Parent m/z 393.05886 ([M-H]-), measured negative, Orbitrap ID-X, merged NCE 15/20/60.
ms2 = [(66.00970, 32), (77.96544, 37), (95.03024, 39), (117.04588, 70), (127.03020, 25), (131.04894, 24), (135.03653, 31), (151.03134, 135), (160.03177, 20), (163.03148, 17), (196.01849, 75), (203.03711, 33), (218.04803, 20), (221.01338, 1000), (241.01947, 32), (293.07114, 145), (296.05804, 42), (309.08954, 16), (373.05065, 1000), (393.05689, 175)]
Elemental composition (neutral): C15H12F2N6O3S. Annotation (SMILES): Nc1nc(Nc2ccc(S(N)(=O)=O)cc2)nn1C(=O)c1c(F)cccc1F.
